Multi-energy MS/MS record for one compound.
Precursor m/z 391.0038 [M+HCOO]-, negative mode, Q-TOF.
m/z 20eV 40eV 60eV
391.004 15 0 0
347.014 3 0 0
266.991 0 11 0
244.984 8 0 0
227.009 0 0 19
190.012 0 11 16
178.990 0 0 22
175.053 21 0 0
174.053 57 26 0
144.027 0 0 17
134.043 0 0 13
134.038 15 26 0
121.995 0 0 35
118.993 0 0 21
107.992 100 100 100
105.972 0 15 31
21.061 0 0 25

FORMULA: C13H9F3N2O2S2
SMILES: N#Cc1ccc(S(=O)(=O)N(CC(F)F)c2ccc(F)cc2)s1
NAME: 5-cyano-N-(2,2-difluoroethyl)-N-(4-fluorophenyl)thiophene-2-sulfonamide
